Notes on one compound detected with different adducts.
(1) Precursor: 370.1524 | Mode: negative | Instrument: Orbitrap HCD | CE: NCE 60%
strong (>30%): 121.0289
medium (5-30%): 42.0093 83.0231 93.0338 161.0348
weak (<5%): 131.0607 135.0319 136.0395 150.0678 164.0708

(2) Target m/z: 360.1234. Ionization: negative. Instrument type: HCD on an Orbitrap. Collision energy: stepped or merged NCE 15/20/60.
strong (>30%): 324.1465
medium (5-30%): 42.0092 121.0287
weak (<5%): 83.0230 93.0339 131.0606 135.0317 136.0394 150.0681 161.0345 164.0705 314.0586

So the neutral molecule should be 325.1542 from 370.1524 as [M+HCOO]-, 325.1540 from 360.1234 as [M+Cl]-.
Q: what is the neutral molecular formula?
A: C17H19N5O2
Q: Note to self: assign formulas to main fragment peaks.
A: from the [M+HCOO]- precursor, 83.0231 CHN5-
Q: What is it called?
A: N-[2-(benzyloxy)-3-ethoxybenzyl]-1H-tetrazol-5-amine
Q: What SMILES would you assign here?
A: CCOc1cccc(CNc2nn[nH]n2)c1OCc1ccccc1
